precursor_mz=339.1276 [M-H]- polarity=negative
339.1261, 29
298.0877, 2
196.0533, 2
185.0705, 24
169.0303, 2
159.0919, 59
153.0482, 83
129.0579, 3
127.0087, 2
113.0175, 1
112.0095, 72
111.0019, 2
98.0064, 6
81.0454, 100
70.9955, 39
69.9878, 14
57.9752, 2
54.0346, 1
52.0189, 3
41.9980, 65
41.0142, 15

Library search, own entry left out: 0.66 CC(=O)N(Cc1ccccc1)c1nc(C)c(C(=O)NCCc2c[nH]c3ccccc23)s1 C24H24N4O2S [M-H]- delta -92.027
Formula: C18H20N4OS
Identify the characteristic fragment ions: 41.9980 = cyanate
Unsaturation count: 11
Class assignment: Indoles
Structural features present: amide; benzene ring; indole; thiazole
Predicted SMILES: C(=O)(NCCc1c[nH]c2ccccc12)c1sc(NC2CC2)nc1C
Which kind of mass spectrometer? Orbitrap ID-X, MSn scans merged into one pseudo-MS2
Energy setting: NCE 20/30/40/60 merged
